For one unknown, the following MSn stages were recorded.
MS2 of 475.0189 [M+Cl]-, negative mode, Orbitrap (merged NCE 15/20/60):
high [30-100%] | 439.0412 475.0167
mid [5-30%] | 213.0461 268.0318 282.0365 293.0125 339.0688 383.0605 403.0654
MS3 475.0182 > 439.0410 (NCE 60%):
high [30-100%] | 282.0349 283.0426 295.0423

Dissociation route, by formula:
C18H12Cl2F3N4O4- -(ClH)-> C18H11ClF3N4O4-
{"formula": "C18H12ClF3N4O4", "class": "Quinolines and derivatives / Quinoline carboxylic acids", "smiles": "n1(-c2nc(N)c(F)cc2F)cc(C(=O)O)c(=O)c2cc(F)c(N3CC(O)C3)c(Cl)c21", "name": "Delafloxacin"}
